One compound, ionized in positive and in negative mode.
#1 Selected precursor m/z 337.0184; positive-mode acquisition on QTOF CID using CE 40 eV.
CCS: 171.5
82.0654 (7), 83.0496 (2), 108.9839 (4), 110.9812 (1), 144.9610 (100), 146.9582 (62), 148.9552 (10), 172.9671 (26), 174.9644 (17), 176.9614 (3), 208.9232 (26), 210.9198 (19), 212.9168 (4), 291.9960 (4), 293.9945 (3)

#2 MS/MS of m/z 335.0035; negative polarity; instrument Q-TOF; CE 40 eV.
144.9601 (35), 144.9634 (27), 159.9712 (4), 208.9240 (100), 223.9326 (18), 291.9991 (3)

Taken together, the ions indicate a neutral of 336.0111 from 337.0184 as [M+H]+, 336.0108 from 335.0035 as [M-H]-.
{"formula": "C12H14Cl2N2O3S", "fragments": "from the [M+H]+ precursor, 291.9960 C11H12Cl2NO2S+; 208.9232 C6H3Cl2O2S+; 144.9610 C6H3Cl2+; 108.9839 C6H2Cl+; 82.0654 C5H8N+", "smiles": "CC1CN(S(=O)(=O)c2ccc(Cl)c(Cl)c2)CC1C(N)=O", "name": "(3S,4S)-1-(3,4-dichlorobenzenesulfonyl)-4-methylpyrrolidine-3-carboxamide"}
